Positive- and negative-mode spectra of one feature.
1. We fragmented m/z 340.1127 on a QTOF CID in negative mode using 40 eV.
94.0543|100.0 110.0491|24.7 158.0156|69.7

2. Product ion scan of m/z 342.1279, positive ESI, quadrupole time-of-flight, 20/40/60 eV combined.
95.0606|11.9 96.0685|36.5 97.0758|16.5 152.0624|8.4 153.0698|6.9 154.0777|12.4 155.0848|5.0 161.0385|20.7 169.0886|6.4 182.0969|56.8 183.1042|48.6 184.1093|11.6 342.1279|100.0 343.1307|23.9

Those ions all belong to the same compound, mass 341.1200 from 340.1127 as [M-H]-; 341.1206 from 342.1279 as [M+H]+.
{"formula": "C18H19N3O2S", "fragments": "from the [M+H]+ precursor, 183.1042 C13H13N+; 182.0969 C13H12N+; 154.0777 C12H10+; 96.0685 C5H8N2+; 95.0606 C5H7N2+", "smiles": "Cc1n[nH]c(C)c1S(=O)(=O)N(C)c1ccc(-c2ccccc2)cc1"}
